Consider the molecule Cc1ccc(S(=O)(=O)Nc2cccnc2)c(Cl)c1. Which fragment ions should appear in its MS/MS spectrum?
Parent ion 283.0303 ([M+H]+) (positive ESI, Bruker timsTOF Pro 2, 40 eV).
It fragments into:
# abundant (>30%)
94.053 [C5H6N2+]
# less abundant (5-30%)
67.042,93.045 [C5H5N2+]
# low abundance (<5%)
157.088
Ion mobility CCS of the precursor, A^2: 161.7
